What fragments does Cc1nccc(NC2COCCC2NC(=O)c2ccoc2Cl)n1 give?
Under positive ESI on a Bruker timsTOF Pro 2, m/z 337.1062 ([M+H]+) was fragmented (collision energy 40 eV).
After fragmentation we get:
high, 30-100%:
110.0718, 122.0720, 128.9743, 164.0825, 192.1137
mid, 5-30%:
83.0499, 162.1031, 283.1199
